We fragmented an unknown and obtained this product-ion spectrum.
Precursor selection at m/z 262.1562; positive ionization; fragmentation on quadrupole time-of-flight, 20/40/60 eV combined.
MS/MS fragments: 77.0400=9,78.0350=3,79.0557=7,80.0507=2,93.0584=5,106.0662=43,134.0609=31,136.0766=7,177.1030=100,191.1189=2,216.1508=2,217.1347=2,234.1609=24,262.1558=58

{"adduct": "[M+H]+", "formula": "C14H19N3O2", "smiles": "N1(C(=O)c2cncc(CC)c2)CCNC(=O)C1CC"}
